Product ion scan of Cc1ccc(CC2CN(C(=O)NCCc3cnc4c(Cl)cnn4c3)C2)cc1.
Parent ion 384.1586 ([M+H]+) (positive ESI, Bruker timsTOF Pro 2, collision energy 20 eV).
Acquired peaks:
384.1589, 1.000 [C20H23ClN5O+]
197.0591, 0.937 [C8H10ClN4+]
145.1015, 0.785 [C11H13+]
162.1281, 0.426 [C11H16N+]
223.0385, 0.153 [C9H8ClN4O+]
143.0860, 0.044 [C11H11+]
180.0329, 0.036 [C8H7ClN3+]
105.0704, 0.032 [C8H9+]
Ion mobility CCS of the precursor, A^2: 180.9
